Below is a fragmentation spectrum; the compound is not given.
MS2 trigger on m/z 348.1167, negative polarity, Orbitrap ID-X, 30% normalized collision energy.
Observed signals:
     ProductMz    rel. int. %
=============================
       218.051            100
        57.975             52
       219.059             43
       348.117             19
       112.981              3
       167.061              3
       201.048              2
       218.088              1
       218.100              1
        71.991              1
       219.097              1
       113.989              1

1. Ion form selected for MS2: [M-H]-
2. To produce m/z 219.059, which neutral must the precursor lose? C9H7N
3. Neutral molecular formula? C20H19N3OS
4. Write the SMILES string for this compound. CC(c1ccccc1)N1C(=O)C(Cc2c[nH]c3ccccc23)NC1=S
